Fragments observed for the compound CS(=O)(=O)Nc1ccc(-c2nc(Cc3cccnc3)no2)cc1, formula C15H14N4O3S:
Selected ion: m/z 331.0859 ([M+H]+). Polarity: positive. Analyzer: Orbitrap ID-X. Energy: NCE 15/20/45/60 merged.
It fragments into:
331.086/100, 252.101/24, 225.090/3, 138.066/9, 135.055/7, 132.056/19, 120.044/76, 119.060/41, 110.060/4, 93.057/20, 92.049/18
